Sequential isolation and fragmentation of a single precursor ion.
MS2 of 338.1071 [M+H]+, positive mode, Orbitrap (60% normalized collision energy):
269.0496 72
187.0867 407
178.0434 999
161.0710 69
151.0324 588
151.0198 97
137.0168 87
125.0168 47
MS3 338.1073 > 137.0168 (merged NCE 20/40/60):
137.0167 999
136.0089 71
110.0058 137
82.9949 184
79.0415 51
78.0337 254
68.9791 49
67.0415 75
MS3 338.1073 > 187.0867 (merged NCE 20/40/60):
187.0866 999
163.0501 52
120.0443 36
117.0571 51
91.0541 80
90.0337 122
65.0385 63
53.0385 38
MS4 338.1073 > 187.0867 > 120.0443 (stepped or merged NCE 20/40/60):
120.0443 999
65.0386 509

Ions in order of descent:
C17H16N5OS+ -(C11H11N3O)-> C6H5N2S+
C17H16N5OS+ -(C6H5N3S)-> C11H11N2O+ -(C4H5N)-> C7H6NO+
Question: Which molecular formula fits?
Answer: C17H15N5OS
Question: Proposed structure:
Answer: c1ccc2oc(N3CCN(c4nc5cnccc5s4)CC3)nc2c1
